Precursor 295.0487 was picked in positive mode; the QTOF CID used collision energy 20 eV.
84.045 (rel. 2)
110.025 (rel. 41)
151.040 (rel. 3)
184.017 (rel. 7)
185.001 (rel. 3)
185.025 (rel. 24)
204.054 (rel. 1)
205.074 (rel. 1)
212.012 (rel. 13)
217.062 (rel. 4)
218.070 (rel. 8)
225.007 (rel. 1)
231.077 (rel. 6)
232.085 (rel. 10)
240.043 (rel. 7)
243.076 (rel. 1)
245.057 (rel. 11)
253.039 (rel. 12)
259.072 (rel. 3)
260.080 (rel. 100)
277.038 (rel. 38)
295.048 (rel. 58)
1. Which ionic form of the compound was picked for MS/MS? [M+H]+
2. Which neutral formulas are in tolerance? C13H11ClN2O4 (+2.3 ppm), C11H10N4O4S (-2.9 ppm), C9H9F3N4O2S (+5.4 ppm), C7H13ClF2N2O6 (-5.4 ppm), C7H9F2N6O3P (-9.4 ppm); 70 CHNOPSFCl formulas within 10 ppm
3. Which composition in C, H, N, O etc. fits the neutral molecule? C13H11ClN2O4
4. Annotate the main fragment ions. 277.038 C13H10ClN2O3+, 260.080 C13H12N2O4+, 110.025 C5H4NO2+
5. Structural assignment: O1CCOc2cc(NC(=O)c3cc(C)on3)c(Cl)cc21
